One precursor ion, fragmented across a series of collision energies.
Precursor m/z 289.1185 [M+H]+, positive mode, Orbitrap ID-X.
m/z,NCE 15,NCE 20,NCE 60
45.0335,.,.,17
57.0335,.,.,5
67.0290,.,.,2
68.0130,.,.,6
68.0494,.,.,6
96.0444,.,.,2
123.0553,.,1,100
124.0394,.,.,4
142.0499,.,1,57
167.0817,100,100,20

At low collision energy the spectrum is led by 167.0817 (C8H11N2O2+); at high energy, 123.0553 (C6H7N2O+) takes over.
1. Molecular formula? C15H16N2O4
2. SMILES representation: CCc1ocnc1C(=O)N1CCOc2cc(O)ccc2C1
